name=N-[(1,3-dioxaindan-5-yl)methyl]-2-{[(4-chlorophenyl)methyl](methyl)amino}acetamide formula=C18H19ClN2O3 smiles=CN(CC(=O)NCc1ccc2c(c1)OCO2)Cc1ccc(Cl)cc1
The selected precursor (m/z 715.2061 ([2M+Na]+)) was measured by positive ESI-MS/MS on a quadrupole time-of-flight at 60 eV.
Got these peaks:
87.044:11 167.086:12 167.096:13 369.097:100[C18H19ClN2NaO3+]
CCS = 255.2
